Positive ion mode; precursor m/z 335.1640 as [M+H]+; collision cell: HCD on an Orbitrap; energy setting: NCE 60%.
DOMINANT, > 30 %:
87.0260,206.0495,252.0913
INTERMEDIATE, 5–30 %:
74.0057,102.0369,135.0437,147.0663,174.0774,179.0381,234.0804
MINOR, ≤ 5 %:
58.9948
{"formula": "C15H22N6OS", "smiles": "CCN(CC)C(=O)c1nc(N2CCSCC2)c2cnn(C)c2n1", "name": "N,N-DIETHYL-1-METHYL-4-(THIOMORPHOLIN-4-YL)-1H-PYRAZOLO[3,4-D]PYRIMIDINE-6-CARBOXAMIDE"}
